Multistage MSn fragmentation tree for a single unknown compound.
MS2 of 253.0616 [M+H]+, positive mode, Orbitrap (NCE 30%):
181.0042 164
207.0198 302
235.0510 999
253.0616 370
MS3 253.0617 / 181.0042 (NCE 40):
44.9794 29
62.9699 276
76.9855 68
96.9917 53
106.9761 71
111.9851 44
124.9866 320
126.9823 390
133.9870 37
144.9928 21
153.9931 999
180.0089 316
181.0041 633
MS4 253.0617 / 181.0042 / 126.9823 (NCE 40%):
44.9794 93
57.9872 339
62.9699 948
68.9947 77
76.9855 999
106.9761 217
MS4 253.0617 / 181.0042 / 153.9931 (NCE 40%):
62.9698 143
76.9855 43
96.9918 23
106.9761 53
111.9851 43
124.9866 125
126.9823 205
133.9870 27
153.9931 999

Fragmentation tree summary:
C9H12F3N2OS+, minus C4H8O gives C5H4F3N2S+, minus C2H2N2 gives C3H2F3S+
C9H12F3N2OS+, minus C4H8O gives C5H4F3N2S+, minus CHN gives C4H3F3NS+
Question: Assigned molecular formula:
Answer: C9H11F3N2OS
Question: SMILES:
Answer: OC1CCCN(c2ncc(C(F)(F)F)s2)C1
